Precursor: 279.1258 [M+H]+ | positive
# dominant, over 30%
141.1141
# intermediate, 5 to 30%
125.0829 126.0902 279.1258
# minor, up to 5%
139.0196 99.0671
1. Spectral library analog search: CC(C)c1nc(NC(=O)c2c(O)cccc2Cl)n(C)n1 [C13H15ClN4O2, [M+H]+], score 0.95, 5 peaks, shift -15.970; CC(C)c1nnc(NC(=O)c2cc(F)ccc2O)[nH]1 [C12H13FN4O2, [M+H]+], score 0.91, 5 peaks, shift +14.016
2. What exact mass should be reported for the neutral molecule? 278.1179
3. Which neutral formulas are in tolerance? C13H15FN4O2 (+2.2 ppm), C12H19FO6 (+7.0 ppm), C10H19FN4O2S (-9.9 ppm); 21 CHNOPSFCl formulas within 10 ppm
4. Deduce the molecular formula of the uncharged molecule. C13H15FN4O2
5. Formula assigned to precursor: C13H16FN4O2+
6. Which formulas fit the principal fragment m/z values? 141.1141 C6H13N4+, 139.0196 C7H4FO2+
7. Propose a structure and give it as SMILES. CC(C)c1nc(NC(=O)c2c(O)cccc2F)n(C)n1
8. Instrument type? Bruker timsTOF Pro 2
9. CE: 20/40/60 eV combined
10. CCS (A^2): 162.8
